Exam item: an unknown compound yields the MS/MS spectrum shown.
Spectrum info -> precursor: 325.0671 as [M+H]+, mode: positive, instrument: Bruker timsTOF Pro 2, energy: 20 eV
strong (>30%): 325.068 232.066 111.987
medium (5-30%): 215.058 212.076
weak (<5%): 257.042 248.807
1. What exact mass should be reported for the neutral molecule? 324.0602
2. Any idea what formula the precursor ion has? C14H17N2O3S2+
3. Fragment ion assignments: 232.066 C12H12N2OS+, 212.076 C10H14NO2S+, 111.987 C4H2NOS+
4. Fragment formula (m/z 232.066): C12H12N2OS+
5. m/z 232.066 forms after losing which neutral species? C2H5O2S
6. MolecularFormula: C14H16N2O3S2
7. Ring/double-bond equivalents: 8
8. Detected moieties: amide, benzene ring, thiazole
9. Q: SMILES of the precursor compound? O=C(c1cscn1)N(CC)c1ccccc1S(=O)(=O)CC
